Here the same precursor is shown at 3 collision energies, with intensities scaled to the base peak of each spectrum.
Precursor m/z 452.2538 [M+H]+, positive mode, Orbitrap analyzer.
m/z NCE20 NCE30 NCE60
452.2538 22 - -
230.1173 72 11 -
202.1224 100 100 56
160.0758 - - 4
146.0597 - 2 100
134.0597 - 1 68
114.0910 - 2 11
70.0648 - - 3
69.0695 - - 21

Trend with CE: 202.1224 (C13H16NO+) dominant early, 146.0597 (C9H8NO+) dominant late.
{"formula": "C26H33N3O4", "smiles": "CCC(C)C(C(=O)Nc1cccc(OCCN2CCOCC2)c1)N1Cc2ccccc2C1=O"}
